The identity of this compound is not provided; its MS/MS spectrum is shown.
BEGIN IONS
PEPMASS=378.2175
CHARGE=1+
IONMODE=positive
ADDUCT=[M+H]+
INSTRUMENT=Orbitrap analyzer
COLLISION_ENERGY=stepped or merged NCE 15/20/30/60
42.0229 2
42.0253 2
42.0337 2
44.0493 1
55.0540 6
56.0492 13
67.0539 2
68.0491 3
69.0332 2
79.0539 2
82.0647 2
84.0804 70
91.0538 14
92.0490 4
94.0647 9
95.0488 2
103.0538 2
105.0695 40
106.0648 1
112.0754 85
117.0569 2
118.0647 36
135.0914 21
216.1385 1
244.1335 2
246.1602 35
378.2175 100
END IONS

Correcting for [M+H]+, the parent compound comes out at 378.2175 - 1.0073 = 377.2102 Da.
Even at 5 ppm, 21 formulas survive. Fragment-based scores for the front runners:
C23H27N3O2 -0.3 ppm, 99%
C14H29FN7O2P -0.6 ppm, 99%
C13H25F2N9O2 +0.8 ppm, 99%
C20H28FN3O3 -3.3 ppm, 99%
C16H24FN9O +3.8 ppm, 99%
Result: C23H27N3O2 (-0.3 ppm, RDBE 12). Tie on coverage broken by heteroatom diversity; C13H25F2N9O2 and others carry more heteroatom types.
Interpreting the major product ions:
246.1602 C14H20N3O+, loss of C9H8O
135.0914 C8H11N2+, loss of C15H17NO2
118.0647 C8H8N+, loss of C15H20N2O2
112.0754 C6H10NO+, loss of C17H18N2O
105.0695 C8H9+, loss of C15H19N3O2
91.0538 C7H7+, loss of C16H21N3O2; benzyl/tropylium
84.0804 C5H10N+, loss of C18H18N2O2; tetrahydropyridinium (piperidine type)
Observed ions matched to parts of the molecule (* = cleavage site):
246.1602 *N1CCC(C(=O)NC2CC2c2cccnc2)CC1
135.0914 *NC1CC1c1cccnc1
118.0647 *C1CC1c1cccnc1
105.0695 *CCc1ccccc1
Match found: C23H27N3O2 / O=C(NC1CC1c1cccnc1)C1CCN(C(=O)CCc2ccccc2)CC1
